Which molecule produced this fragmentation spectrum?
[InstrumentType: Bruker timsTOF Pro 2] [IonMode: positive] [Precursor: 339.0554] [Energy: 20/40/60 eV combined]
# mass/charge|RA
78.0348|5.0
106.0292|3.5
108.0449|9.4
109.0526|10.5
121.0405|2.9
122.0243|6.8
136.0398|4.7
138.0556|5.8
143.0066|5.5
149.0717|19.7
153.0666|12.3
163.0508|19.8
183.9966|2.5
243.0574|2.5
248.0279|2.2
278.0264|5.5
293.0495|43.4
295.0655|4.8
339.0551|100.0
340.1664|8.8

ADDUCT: [M+H]+
FRAGMENTS: 293.0495 C14H11ClFN2O2+; 163.0508 C8H7N2O2+; 108.0449 C6H6NO+
NEUTRAL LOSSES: CH2O2 (formic acid (or H2O + CO)) to 293.0495
FORMULA: C15H12ClFN2O4
GROUPS: carboxylic acid; amide; methoxy; benzene ring; pyridine; aryl fluoride; aryl chloride
SMILES: COc1ccc(C(=O)NC(C(=O)O)c2ccc(Cl)c(F)c2)cn1
NAME: 2-(4-chloro-3-fluorophenyl)-2-[(6-methoxypyridin-3-yl)formamido]acetic acid
